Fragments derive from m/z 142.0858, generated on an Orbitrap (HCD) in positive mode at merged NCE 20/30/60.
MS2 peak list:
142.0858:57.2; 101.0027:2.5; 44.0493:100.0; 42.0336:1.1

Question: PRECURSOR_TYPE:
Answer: [M+H]+
Question: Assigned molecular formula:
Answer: C7H11NO2
Question: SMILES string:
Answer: CN1CCC=C(C(=O)O)C1
Question: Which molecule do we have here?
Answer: Arecaidine
Question: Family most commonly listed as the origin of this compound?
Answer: Arecaceae
